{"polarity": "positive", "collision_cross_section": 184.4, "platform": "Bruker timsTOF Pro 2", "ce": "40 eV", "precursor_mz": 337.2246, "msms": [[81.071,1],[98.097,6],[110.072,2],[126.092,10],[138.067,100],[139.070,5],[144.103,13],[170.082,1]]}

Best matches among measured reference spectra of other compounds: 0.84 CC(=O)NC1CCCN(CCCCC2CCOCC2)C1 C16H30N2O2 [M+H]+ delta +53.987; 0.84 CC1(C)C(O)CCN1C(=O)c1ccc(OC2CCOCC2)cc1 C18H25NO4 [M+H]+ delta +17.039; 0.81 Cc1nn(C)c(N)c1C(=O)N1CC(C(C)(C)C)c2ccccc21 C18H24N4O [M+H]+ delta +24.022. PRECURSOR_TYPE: [M+H]+. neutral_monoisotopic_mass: 336.2161. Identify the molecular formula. C17H28N4O3. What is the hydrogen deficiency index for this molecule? 6. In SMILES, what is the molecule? Cc1cc(NC(=O)N2CC(C(=O)OC(C)(C)C)CCC2C)n(C)n1.
